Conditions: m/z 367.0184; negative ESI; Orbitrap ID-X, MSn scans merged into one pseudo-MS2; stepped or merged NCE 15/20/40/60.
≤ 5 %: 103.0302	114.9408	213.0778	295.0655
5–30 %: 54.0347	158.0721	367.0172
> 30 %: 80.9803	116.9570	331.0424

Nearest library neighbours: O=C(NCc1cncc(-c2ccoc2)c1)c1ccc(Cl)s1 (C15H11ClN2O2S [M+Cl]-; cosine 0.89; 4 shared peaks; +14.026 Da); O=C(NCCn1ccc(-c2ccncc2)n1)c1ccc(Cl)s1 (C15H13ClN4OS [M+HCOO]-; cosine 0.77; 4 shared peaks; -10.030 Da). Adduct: [M+Cl]-. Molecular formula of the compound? C15H13ClN4OS. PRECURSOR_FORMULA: C15H13Cl2N4OS-. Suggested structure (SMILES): Cn1nc(-c2ccncc2)cc1CNC(=O)c1ccc(Cl)s1.
